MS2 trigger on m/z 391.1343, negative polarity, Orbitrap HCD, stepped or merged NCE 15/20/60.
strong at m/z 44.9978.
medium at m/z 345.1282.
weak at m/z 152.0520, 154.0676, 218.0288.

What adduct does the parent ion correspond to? [M+HCOO]-
State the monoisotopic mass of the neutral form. 346.1363
Predicted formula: C15H23FN2O4S
Structure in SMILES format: CCOC1CCCN(S(=O)(=O)c2cc(F)ccc2NCCO)C1
